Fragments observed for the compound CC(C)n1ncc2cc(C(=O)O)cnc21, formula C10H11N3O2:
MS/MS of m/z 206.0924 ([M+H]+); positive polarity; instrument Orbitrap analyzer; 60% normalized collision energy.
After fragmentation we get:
high (> 30 %): 136.050,164.045,80.049,65.038,108.044,92.049. mid (5–30 %): 53.038,118.040,136.039,120.055,93.044,119.024. low (≤ 5 %): 63.023,54.034,118.029,81.044,81.033,91.041,96.044.
